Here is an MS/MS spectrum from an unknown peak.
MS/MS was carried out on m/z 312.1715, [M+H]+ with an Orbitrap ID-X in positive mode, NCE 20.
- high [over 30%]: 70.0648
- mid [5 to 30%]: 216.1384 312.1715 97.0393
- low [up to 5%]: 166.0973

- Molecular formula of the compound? C18H21N3O2
- Which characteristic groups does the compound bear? amide; benzene ring; pyrrolidine; pyrimidine
- Connectivity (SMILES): Cc1cccc(CCC(=O)N2CCC(Oc3ncccn3)C2)c1
